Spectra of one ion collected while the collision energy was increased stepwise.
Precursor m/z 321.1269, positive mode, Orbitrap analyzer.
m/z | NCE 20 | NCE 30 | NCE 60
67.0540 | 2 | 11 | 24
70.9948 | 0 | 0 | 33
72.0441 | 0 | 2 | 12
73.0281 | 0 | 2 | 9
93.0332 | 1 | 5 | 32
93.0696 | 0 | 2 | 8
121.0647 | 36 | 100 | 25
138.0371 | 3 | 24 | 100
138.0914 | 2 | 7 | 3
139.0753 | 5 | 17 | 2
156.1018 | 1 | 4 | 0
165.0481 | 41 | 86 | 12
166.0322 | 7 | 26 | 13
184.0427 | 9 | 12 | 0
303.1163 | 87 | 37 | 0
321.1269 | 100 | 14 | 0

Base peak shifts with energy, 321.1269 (C16H21N2O3S+) first, then 138.0371 (C7H8NS+) at the top of the ramp.
{"adduct": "[M+H]+", "fragments": "303.1163 C16H19N2O2S+, 166.0322 C8H8NOS+, 165.0481 C8H9N2S+, 139.0753 C8H11O2+, 138.0371 C7H8NS+, 121.0647 C8H9O+, 93.0332 C6H5O+, 72.0441 C3H6NO+", "formula": "C16H20N2O3S", "smiles": "O=C(Cc1csc(C2CC2)n1)NC1C2CCC(C2)C1C(=O)O"}
